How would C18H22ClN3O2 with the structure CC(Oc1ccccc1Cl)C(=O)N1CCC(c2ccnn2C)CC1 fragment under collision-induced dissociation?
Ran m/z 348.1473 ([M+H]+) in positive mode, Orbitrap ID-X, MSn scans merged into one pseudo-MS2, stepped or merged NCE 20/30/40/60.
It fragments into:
42.034[0.06] / 56.049[0.07] / 75.023[0.10] / 84.081[0.11] / 91.054[0.10] / 109.076[1.00] / 155.026[0.17] / 164.118[0.19] / 166.134[0.26] / 192.150[0.26] / 220.145[0.10] / 348.147[0.50]
